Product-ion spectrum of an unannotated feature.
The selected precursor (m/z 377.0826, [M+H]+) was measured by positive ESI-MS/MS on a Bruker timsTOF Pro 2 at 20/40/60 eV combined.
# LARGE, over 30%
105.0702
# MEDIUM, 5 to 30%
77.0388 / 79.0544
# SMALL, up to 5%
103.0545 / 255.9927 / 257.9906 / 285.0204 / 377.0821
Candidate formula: C19H18Cl2N2O2. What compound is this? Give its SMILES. Cc1ccc(CN2CC(C(=O)Nc3ccc(Cl)cc3Cl)CC2=O)cc1. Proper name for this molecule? N-(2,4-dichlorophenyl)-1-[(4-methylphenyl)methyl]-5-oxopyrrolidine-3-carboxamide.
